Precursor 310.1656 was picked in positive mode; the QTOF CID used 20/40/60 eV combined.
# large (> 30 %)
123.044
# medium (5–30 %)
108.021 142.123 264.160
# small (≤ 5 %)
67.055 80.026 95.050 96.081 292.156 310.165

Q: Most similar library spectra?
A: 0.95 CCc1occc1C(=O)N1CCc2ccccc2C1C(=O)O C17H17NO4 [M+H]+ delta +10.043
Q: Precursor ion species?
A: [M+H]+
Q: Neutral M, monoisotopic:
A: 309.1576
Q: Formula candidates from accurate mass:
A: C9H20F5N5O (-1.5 ppm), C16H23NO5 (+2.3 ppm), C14H25F2NO2S (+3.0 ppm), C14H28FNOS2 (-4.2 ppm); 19 CHNOPSFCl formulas within 10 ppm
Q: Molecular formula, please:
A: C16H23NO5
Q: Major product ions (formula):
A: 264.160 C15H22NO3+, 142.123 C8H16NO+, 123.044 C7H7O2+, 108.021 C6H4O2+, 80.026 C5H4O+
Q: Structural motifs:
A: carboxylic acid, amide, furan
Q: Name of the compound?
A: 3-ethoxy-1-(2-ethylfuran-3-amido)-2,2-dimethylcyclobutane-1-carboxylic acid
Q: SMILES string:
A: CCOC1CC(NC(=O)c2ccoc2CC)(C(=O)O)C1(C)C
